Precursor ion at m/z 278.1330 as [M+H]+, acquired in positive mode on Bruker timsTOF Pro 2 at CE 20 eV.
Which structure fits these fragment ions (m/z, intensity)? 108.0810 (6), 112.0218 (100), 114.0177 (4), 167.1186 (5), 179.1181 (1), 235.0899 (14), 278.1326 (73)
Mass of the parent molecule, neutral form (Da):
277.1249
Which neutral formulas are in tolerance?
C9H14F3N7 (-2.0 ppm), C14H19N3OS (+3.0 ppm), C12H21FNO3P (+5.1 ppm), C8H19ClF3N5 (-8.6 ppm); 20 CHNOPSFCl formulas within 10 ppm
State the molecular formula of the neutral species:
C14H19N3OS
Annotate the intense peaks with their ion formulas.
235.0899 C12H15N2OS+; 167.1186 C9H15N2O+; 112.0218 C5H6NS+; 108.0810 C7H10N+
Connectivity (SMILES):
C(=O)(N(C)CCc1nccs1)C1(C#N)CCCCC1
